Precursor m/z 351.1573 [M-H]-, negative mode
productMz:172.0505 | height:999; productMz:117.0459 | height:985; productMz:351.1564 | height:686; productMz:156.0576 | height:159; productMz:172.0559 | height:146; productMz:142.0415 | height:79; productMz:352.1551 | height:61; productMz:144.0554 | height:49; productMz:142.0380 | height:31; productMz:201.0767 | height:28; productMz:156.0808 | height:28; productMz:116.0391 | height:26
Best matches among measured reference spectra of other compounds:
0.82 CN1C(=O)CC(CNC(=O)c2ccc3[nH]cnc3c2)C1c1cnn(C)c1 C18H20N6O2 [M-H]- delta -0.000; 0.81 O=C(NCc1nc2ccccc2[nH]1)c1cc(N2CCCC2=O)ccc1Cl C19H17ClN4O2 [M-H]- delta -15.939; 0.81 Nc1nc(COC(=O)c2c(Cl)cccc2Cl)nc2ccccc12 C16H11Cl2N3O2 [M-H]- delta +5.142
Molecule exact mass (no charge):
352.1648
Determine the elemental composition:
C18H20N6O2
Note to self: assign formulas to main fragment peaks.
156.0576 C9H6N3-; 142.0415 C8H4N3-; 117.0459 C7H5N2-
Any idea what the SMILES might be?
COC1CC(CNC(=O)c2ccc3[nH]cnc3c2)N(c2ccncn2)C1
Instrument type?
Bruker timsTOF Pro 2
CE:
40 eV
CCS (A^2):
194.2
